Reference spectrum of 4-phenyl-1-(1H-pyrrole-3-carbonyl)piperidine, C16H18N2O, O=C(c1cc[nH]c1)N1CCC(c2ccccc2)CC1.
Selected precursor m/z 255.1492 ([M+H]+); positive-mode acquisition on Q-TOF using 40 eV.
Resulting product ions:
strong (>30%): 91.0549 94.0293 117.0704
medium (5-30%): 103.0549 105.0702 115.0548 129.0700 130.0783 143.0860 145.1015 146.0989 160.1126 162.1280
weak (<5%): 84.0814 128.0626
